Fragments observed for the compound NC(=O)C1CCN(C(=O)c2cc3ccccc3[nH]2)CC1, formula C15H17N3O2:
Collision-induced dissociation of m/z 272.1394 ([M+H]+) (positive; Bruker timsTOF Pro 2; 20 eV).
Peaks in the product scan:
112.0762 344
127.0872 95
129.1028 999
130.0651 40
144.0450 759
155.0820 272
255.1123 48
272.1406 147
